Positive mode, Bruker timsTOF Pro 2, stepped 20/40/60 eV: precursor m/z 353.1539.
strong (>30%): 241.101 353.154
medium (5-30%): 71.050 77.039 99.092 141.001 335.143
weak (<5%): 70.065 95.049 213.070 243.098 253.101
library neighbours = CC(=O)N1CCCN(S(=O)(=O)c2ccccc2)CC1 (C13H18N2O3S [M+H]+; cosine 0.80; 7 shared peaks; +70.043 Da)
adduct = [M+H]+
neutral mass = 352.1457
candidate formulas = C15H18F2N6O2 (+2.0 ppm), C17H24N2O4S (+2.7 ppm), C9H20F4N6O4 (-4.5 ppm), C14H26ClFN4OS (-9.6 ppm); 70 CHNOPSFCl formulas within 10 ppm
formula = C17H24N2O4S
precursor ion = C17H25N2O4S+
fragments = 335.143 C17H23N2O3S+, 241.101 C11H17N2O2S+, 99.092 C5H11N2+, 77.039 C6H5+, 71.050 C4H7O+
diagnostic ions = 77.039 = phenyl
smiles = N1(S(=O)(=O)c2ccccc2)CCCN(CC2(CC(=O)O)CC2)CC1
